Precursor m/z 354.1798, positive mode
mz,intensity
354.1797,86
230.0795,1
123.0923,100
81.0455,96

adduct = [M+H]+
formula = C18H22F3N3O
smiles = CC(C)n1ccc(CN2CC(O)CC2c2cccc(C(F)(F)F)c2)n1
name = 1-{[1-(propan-2-yl)-1H-pyrazol-3-yl]methyl}-5-[3-(trifluoromethyl)phenyl]pyrrolidin-3-ol
instrument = Bruker timsTOF Pro 2
collision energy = 20/40/60 eV combined
ccs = 179.6
